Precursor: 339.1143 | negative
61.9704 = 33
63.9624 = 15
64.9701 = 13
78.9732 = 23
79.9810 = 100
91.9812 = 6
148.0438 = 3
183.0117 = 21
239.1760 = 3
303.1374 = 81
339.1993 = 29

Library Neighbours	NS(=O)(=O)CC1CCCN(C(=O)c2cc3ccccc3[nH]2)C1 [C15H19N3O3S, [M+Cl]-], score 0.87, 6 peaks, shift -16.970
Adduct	[M+Cl]-
Formula	C13H24N2O4S
Neutral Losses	ClH (hydrogen chloride) to 303.1374
Groups	amide; methoxy; sulfonamide; pyrrolidine
Smiles	COCC1(C(=O)N2CC(C)C(CS(N)(=O)=O)C2)CCC1
Name	rac-[(3R,4R)-1-[1-(methoxymethyl)cyclobutanecarbonyl]-4-methylpyrrolidin-3-yl]methanesulfonamide
Instrument	Orbitrap ID-X, MSn scans merged into one pseudo-MS2
Collision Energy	stepped or merged NCE 15/20/40/60
